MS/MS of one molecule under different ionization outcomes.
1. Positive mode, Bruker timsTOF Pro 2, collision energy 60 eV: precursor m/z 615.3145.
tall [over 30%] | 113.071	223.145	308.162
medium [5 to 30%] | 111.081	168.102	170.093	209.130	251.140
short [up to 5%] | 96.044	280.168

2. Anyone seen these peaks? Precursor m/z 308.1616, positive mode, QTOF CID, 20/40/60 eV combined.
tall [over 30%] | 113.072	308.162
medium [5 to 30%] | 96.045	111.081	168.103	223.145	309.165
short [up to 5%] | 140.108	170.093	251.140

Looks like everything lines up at 307.1536 from 615.3145 as [2M+H]+; 307.1543 from 308.1616 as [M+H]+ neutral.
Question: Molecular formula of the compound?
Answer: C15H21N3O4
Question: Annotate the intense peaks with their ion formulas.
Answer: from the [M+H]+ precursor, 251.140 C13H19N2O3+; 168.103 C9H14NO2+; 113.072 C5H9N2O+; 111.081 C7H11O+; 96.045 C5H6NO+
Question: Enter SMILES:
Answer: CC(C)C1(C)CC(=O)N(Cc2cc(=O)n(C)c(=O)n2C)C1=O
